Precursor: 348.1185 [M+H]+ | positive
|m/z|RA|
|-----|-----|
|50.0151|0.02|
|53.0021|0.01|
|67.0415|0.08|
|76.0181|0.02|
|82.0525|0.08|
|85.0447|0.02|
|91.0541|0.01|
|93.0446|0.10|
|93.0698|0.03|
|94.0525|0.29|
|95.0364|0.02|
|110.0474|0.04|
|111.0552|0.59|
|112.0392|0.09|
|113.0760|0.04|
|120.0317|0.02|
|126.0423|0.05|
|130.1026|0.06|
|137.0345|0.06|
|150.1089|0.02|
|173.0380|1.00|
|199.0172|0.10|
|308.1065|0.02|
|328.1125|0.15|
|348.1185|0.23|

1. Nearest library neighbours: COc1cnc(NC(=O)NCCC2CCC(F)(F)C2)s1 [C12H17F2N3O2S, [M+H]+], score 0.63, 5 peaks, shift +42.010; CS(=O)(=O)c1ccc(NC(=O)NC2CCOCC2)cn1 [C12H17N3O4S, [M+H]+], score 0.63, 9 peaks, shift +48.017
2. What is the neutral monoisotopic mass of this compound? 347.1115
3. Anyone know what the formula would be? C14H19F2N3O3S
4. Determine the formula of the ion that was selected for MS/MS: C14H20F2N3O3S+
5. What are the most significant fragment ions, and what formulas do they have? 328.1125 C14H19FN3O3S+, 199.0172 C7H7N2O3S+, 173.0380 C6H9N2O2S+, 111.0552 C5H7N2O+, 94.0525 C5H6N2+
6. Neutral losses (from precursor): FH (hydrogen fluoride) to 328.1125
7. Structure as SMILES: CS(=O)(=O)c1ccnc(NC(=O)NCCC2CCC(F)(F)C2)c1
8. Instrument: Orbitrap ID-X, MSn scans merged into one pseudo-MS2
9. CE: merged NCE 20/30/40/60
